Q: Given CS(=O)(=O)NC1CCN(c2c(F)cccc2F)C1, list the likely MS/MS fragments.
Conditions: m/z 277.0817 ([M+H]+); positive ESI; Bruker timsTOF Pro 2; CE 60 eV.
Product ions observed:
strong (>30%): 100.0189 113.0202 120.0250 127.0357 140.0312 142.0469 148.0310
medium (5-30%): 75.0236 93.0142 95.0298 141.0286
weak (<5%): 180.0619
CCS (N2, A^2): 151.9
